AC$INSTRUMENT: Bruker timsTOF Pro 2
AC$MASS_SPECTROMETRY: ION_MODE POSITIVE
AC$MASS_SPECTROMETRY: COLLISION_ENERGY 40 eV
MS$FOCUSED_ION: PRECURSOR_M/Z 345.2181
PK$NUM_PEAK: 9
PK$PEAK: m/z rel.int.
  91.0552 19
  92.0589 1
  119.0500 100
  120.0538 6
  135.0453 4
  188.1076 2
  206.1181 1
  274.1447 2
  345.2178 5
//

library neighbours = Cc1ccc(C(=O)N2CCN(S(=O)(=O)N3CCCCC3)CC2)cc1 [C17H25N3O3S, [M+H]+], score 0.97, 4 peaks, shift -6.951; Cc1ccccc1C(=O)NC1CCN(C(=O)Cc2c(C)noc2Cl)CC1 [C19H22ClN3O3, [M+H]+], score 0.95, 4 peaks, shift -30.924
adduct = [M+H]+
neutral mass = 344.2100
formula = C20H28N2O3
smiles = O=C(O)CC1CCCN(C(=O)c2cccc(CN3CCCC3)c2)CC1
